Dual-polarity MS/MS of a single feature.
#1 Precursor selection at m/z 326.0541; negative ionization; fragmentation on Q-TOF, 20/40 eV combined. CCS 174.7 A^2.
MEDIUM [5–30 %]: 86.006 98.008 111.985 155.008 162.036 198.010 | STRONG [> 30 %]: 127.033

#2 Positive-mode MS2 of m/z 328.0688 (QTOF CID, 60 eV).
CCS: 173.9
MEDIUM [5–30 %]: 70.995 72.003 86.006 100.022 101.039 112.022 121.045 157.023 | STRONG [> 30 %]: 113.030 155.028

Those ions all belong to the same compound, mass 327.0614 from 326.0541 as [M-H]-; 327.0615 from 328.0688 as [M+H]+.
formula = C14H15ClFN3OS
fragments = from the [M-H]- precursor, 162.036 C9H5FNO-
smiles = Cc1ncc(CNC(=O)NC(C)c2ccc(F)cc2Cl)s1
name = 1-[1-(2-chloro-4-fluorophenyl)ethyl]-3-[(2-methyl-1,3-thiazol-5-yl)methyl]urea
